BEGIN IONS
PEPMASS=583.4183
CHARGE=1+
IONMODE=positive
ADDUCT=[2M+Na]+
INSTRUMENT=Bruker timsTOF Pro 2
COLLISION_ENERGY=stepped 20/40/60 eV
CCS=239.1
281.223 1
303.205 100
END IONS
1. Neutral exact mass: 280.2151
2. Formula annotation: C16H28N2O2
3. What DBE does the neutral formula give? 4
